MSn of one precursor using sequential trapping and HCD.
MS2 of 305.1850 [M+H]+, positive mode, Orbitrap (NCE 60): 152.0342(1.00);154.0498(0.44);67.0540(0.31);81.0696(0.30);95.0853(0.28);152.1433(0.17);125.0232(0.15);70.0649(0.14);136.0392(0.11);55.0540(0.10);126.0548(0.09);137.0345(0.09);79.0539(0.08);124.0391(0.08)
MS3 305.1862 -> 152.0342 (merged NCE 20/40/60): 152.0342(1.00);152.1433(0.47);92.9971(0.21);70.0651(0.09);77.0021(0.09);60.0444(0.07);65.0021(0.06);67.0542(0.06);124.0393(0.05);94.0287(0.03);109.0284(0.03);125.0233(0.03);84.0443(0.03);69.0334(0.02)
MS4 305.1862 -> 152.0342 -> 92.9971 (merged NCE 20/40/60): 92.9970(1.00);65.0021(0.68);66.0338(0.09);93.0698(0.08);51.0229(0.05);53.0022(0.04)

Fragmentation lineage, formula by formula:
C17H25N2O3+ -(C10H19N)-> C7H6NO3+ -(C2H5NO)-> C5HO2+
formula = C17H24N2O3
smiles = COc1cc(=O)[nH]cc1C(=O)N1CCCC1C1CCCCC1
